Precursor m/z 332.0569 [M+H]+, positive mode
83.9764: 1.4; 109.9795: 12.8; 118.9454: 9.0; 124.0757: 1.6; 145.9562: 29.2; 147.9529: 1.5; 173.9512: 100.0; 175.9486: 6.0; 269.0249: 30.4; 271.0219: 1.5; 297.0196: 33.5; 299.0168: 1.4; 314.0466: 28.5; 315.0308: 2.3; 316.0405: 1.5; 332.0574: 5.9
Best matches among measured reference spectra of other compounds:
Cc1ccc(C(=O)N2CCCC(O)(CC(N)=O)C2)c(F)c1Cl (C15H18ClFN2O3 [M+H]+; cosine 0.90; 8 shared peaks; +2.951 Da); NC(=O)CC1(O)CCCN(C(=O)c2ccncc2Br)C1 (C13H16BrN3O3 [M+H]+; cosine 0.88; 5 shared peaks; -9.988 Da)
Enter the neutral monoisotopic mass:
331.0490
What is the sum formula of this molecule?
C13H15Cl2N3O3
Propose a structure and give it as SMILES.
NC(=O)CC1(O)CCCN(C(=O)c2c(Cl)cncc2Cl)C1
Instrument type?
Bruker timsTOF Pro 2
Which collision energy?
stepped 20/40/60 eV
Collision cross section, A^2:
166.0
